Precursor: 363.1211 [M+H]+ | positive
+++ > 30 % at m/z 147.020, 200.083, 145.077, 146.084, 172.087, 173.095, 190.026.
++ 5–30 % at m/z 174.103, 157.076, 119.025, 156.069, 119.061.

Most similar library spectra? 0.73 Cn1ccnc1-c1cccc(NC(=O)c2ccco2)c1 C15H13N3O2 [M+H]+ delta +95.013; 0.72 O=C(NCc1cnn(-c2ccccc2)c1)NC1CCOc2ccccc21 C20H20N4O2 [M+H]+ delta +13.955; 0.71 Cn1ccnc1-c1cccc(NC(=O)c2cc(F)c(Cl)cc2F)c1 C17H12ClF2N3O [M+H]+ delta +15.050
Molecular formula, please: C18H14N6O3
Top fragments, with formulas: 200.083 C11H10N3O+; 147.020 C7H3N2O2+; 145.077 C9H9N2+
Predicted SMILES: Cn1ccnc1-c1cccc(NC(=O)c2cnc3[nH]c(=O)[nH]c(=O)c3c2)c1
Name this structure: N-[3-(1-methyl-1H-imidazol-2-yl)phenyl]-2,4-dioxo-1H,2H,3H,4H-pyrido[2,3-d]pyrimidine-6-carboxamide
Instrument: Bruker timsTOF Pro 2
Collision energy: 60 eV
